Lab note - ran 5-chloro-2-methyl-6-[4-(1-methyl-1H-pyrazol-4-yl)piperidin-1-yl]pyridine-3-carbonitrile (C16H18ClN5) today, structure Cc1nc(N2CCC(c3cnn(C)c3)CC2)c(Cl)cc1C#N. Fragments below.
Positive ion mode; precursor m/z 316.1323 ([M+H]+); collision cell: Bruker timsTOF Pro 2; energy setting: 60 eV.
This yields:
strong (>30%): 115.0295 123.9954 151.0063 170.0715 180.0330
medium (5-30%): 80.0498 90.0340 95.0609 96.9841 105.0451 106.0529 109.0763 117.0455 144.0570 153.0216 192.0323 206.0478
CCS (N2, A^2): 177.6
